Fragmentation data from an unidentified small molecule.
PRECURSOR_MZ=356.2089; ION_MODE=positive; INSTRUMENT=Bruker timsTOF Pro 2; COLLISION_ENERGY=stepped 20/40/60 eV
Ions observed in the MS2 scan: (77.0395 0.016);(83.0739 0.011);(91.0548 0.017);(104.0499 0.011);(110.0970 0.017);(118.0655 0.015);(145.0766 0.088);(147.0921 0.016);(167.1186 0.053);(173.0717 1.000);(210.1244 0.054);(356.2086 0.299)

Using [M+H]+, the arithmetic 356.2089 - 1.0073 gives 355.2016 Da for M.
Within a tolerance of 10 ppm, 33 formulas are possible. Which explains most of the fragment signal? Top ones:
C16H26FN5O3 -1.0 ppm, 100%
C19H25N5O2 +2.2 ppm, 100%
C14H26ClN9 +4.7 ppm, 96%
Parsimony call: C19H25N5O2 (+2.2 ppm, RDBE 10) beats C16H26FN5O3, which covers the fragments equally but needs more heteroatom kinds.
Interpreting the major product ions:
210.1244 C10H16N3O2+, loss of C9H10N2
173.0717 C10H9N2O+, loss of C9H17N3O
167.1186 C9H15N2O+, loss of C10H11N3O
145.0766 C9H9N2+, loss of C10H17N3O2
Fragments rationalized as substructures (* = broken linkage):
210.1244 *C(=O)NC1(C)CCN(C2CCNC2=O)C1
173.0717 *C(=O)c1cnn2c(C)c(C)ccc12
167.1186 *C1(C)CCN(C2CCNC2=O)C1
145.0766 *c1cnn2c(C)c(C)ccc12
The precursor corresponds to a C19H25N5O2 species with structure Cc1ccc2c(C(=O)NC3(C)CCN(C4CCNC4=O)C3)cnn2c1C.
